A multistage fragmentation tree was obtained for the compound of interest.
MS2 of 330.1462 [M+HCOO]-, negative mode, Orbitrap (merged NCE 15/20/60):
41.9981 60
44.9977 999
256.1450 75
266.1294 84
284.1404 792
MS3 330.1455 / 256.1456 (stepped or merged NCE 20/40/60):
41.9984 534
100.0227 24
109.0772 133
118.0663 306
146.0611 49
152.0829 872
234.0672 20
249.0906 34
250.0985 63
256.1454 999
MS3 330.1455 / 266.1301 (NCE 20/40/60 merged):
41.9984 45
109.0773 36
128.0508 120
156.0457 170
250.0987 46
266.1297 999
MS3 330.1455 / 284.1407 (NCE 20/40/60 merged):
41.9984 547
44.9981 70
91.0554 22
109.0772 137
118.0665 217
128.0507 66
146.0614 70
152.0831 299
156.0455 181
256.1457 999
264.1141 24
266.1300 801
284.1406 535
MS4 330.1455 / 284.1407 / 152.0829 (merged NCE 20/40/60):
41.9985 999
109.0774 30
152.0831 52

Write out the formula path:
C17H20N3O4-, minus C2H2O3 gives C15H18N3O-
C17H20N3O4-, minus CH4O3 gives C16H16N3O-
C17H20N3O4-, minus CH2O2 gives C16H18N3O2-, minus C9H8O gives C7H10N3O-
What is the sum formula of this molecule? C16H19N3O2
Suggested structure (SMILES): CCc1nn(C)cc1C(=O)NC1c2ccccc2CC1O
